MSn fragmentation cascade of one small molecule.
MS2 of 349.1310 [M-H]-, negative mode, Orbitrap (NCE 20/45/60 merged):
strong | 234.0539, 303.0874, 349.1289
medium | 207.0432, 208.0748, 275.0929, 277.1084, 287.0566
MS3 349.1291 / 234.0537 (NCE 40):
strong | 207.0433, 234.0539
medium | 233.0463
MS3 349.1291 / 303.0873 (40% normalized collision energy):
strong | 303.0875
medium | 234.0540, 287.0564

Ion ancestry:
C19H17N4O3-, minus C6H11O2 gives C13H6N4O-
C19H17N4O3-, minus C2H6O gives C17H11N4O2-
FORMULA	C19H18N4O3
NAME	JAK3-IN-6
SMILES	c1(-c2ncnc3[nH]cc(C(=O)OCC)c23)cccc(NC(=O)C(=C)C)c1
